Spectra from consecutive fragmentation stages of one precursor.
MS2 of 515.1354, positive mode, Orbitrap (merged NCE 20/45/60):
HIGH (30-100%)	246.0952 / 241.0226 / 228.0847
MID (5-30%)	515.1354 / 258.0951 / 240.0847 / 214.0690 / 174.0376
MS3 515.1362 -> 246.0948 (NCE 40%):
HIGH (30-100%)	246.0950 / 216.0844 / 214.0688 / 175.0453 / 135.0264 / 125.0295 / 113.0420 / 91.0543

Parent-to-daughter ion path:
C25H22F3N4O3S+ -(C11H6F3N3O2)-> C14H16NOS+
1. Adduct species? [M+H]+
2. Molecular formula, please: C25H21F3N4O3S
3. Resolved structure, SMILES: O=C(NCC1(c2nc(-c3ccccc3)cs2)CCOCC1)c1cccc(-c2noc(C(F)(F)F)n2)c1
